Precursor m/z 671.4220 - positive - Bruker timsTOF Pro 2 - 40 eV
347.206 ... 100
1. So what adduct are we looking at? [2M+Na]+
2. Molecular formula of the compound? C16H28N4O3
3. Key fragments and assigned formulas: 347.206 C16H28N4NaO3+
4. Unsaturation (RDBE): 5
